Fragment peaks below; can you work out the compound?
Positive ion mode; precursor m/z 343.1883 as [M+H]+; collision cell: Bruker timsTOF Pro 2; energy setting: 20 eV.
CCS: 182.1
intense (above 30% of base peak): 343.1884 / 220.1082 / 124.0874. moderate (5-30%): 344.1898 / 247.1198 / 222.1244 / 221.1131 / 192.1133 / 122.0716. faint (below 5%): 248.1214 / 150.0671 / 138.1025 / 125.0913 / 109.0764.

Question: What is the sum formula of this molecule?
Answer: C17H22N6O2
Question: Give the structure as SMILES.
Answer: N1(C(=O)C2CC(=O)N(C)C2c2cnn(C)c2C)CCn2cncc2C1
